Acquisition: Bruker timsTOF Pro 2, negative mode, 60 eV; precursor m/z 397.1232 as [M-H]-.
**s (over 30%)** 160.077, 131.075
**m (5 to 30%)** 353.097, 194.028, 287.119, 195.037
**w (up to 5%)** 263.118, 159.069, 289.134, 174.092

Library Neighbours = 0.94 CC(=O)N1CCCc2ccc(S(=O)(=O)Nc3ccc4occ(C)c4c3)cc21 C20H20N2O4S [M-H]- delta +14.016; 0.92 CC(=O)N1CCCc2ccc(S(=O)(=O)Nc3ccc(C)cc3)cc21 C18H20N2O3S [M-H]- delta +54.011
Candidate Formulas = C21H22N2O4S (+1.1 ppm), C22H18N6S (-2.2 ppm), C18H21ClF2N4O2 (-4.1 ppm), C21H22F4OS (-5.7 ppm); 163 CHNOPSFCl formulas within 10 ppm
Formula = C21H22N2O4S
Smiles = CC(=O)N1CCCc2ccc(S(=O)(=O)Nc3ccc4oc(C)c(C)c4c3)cc21
